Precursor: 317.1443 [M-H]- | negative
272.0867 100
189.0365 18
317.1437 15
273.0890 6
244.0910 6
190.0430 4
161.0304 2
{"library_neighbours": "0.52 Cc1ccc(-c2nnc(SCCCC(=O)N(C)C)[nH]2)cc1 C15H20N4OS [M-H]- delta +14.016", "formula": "C16H22N4OS", "rdbe": "8", "smiles": "Cc1ccc(-c2nnc(SC(C(=O)N(C)C)C(C)C)[nH]2)cc1", "instrument": "Bruker timsTOF Pro 2", "collision_energy": "20 eV", "ccs": "183.3"}
